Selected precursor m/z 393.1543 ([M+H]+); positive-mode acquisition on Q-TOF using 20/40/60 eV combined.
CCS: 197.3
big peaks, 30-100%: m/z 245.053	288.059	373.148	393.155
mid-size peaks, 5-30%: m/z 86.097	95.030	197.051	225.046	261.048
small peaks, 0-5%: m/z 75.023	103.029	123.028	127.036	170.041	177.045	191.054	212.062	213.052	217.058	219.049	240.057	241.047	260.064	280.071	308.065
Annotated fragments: 373.148 C19H19F2N4O2+; 288.059 C14H8F2N3O2+; 86.097 C5H12N+. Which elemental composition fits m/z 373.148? C19H19F2N4O2+. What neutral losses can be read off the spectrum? FH (hydrogen fluoride) to 373.148. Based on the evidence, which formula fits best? C19H19F3N4O2. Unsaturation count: 11. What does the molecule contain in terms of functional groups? primary amine, benzene ring, pyridine, trifluoromethyl. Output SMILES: CC(C)CC(N)c1nc(-c2ccc(Oc3ccccc3C(F)(F)F)nc2)no1.
